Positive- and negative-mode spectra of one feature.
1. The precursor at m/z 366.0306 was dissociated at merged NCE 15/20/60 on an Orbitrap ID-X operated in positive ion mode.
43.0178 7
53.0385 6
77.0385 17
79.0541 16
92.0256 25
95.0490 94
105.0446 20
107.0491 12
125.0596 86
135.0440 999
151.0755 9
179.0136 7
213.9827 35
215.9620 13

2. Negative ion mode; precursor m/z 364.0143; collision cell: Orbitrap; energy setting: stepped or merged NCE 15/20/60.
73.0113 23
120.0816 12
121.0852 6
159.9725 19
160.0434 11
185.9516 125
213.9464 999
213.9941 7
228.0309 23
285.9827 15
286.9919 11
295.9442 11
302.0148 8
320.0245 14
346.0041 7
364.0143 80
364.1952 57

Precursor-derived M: 365.0233 from 366.0306 as [M+H]+; 365.0216 from 364.0143 as [M-H]-.
Formula: C17H13Cl2NO4
Fragments: from the [M-H]- precursor, 213.9464 C8H2Cl2NO2-, 185.9516 C7H2Cl2NO-
Class: Organic oxygen compounds > Organooxygen compounds > Carbonyl compounds
Smiles: c1(C(=O)CC2(O)C(=O)Nc3c(Cl)ccc(Cl)c32)ccc(OC)cc1
Name: YK-4-279
